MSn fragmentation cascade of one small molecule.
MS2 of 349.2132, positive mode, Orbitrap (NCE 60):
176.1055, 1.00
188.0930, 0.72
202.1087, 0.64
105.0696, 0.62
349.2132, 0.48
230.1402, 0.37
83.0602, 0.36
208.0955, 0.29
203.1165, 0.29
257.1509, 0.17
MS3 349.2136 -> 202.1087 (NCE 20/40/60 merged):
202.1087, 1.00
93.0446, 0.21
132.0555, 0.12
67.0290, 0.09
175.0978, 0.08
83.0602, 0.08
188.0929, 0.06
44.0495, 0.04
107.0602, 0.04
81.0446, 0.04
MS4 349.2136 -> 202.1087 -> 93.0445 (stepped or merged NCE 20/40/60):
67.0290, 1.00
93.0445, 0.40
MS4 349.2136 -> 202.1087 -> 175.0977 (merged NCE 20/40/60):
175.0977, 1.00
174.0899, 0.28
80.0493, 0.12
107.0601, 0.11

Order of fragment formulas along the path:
C20H25N6+ -(C10H13N)-> C10H12N5+ -(CHN)-> C9H11N4+
ADDUCT: [M+H]+
FORMULA: C20H24N6
SMILES: Cc1nccn1-c1cc(N2CCN(CCc3ccccc3)CC2)ncn1
